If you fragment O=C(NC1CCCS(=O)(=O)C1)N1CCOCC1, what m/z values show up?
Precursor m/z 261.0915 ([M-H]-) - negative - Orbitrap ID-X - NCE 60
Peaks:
{"productMz": [41.9983,63.9623,77.9780,78.9859,79.9574,90.9859,93.0016],
 "rel_int": [8,100,5,81,6,3,39],
 "label": ["CNO-","O2S-","CH2O2S-","CH3O2S-","O3S-","C2H3O2S-","C2H5O2S-"]}
